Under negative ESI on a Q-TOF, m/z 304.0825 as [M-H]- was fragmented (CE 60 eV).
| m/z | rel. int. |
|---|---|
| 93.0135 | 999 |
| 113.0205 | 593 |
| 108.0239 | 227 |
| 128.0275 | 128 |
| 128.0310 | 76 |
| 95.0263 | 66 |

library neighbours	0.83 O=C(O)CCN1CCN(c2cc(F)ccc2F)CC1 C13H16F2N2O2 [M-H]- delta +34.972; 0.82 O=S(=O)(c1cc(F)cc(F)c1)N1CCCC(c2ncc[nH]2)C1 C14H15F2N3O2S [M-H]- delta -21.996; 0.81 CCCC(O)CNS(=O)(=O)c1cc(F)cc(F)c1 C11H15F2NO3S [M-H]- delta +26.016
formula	C13H17F2NO3S
smiles	CC1CC(CNS(=O)(=O)c2cc(F)ccc2F)CCO1
